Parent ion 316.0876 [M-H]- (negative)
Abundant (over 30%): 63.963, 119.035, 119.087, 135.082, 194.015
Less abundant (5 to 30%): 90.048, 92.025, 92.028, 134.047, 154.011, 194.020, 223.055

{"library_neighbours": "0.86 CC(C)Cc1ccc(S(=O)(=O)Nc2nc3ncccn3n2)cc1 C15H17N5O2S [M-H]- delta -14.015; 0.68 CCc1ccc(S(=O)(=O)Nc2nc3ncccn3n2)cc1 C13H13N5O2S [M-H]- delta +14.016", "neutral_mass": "317.0946", "candidate_formulas": "C14H15N5O2S (+0.7 ppm), C19H12FN3O (-4.9 ppm), C13H19NO6S (+4.9 ppm), C16H16ClN3O2 (+5.6 ppm), C11H19N5O2S2 (-9.9 ppm); 53 CHNOPSFCl formulas within 10 ppm", "formula": "C14H15N5O2S", "fragments": "154.011 C7H6O2S-, 134.047 C5H4N5-, 119.087 C9H11-, 119.035 C5H3N4-, 90.048 C7H6-, 63.963 O2S-", "smiles": "CCCc1ccc(S(=O)(=O)Nc2nc3ncccn3n2)cc1", "name": "4-propyl-N-{[1,2,4]triazolo[1,5-a]pyrimidin-2-yl}benzene-1-sulfonamide", "instrument": "Bruker timsTOF Pro 2", "collision_energy": "60 eV", "ccs": "178.0"}
